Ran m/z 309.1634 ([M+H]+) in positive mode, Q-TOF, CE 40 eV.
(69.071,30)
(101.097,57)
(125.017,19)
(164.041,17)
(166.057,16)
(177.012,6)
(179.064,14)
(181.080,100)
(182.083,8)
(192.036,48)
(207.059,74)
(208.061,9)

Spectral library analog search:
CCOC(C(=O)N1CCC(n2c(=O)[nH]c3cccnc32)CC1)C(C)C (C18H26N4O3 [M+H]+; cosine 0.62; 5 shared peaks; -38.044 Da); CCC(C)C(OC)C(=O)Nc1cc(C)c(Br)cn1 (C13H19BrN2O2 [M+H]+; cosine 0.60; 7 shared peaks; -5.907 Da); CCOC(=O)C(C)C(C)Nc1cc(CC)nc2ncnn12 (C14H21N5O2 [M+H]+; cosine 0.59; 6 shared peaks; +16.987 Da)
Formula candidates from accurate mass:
C16H24N2O2S (+0.9 ppm), C13H22F2N2O4 (+4.4 ppm), C8H21ClN10O (-8.8 ppm), C14H23F3N2S (+8.8 ppm); 27 CHNOPSFCl formulas within 10 ppm
Formula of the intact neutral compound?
C16H24N2O2S
Top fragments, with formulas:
207.059 C10H11N2OS+; 181.080 C9H13N2S+; 101.097 C6H13O+
Write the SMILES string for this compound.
CCC(C)C(OC)C(=O)Nc1cc(C(C)(C)C)sc1C#N
Annotated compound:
N-(5-tert-butyl-2-cyanothiophen-3-yl)-2-methoxy-3-methylpentanamide
